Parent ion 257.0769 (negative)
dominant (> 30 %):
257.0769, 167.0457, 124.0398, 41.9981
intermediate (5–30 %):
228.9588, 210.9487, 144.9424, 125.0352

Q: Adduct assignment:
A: [M-H]-
Q: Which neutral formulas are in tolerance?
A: C11H12F6 (-0.6 ppm), C19H11F (-1.2 ppm), C10H14N2O6 (-3.9 ppm), C6H10F4N6O (-4.1 ppm); 12 CHNOPSFCl formulas within 5 ppm
Q: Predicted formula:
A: C10H14N2O6
Q: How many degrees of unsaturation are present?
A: 5
Q: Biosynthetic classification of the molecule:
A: Carbohydrates > Nucleosides
Q: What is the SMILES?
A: Cc1cn(C2OC(CO)C(O)C2O)c(=O)[nH]c1=O
Q: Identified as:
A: 5-Methyluridine
Q: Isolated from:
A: Ctenodiscus crispatus
Q: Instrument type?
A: Orbitrap ID-X
Q: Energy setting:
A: NCE 20
